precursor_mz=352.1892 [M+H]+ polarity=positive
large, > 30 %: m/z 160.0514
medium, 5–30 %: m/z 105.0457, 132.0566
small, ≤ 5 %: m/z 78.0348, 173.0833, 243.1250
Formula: C18H21N7O
Groups: amide; pyrrolidine; pyrazole; pyrimidine
Smiles: Cc1ccn2ncc(C(=O)N3CCCC3Cn3cc(C4CC4)nn3)c2n1
Instrument: Bruker timsTOF Pro 2
Collision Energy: 60 eV
Ccs: 180.6
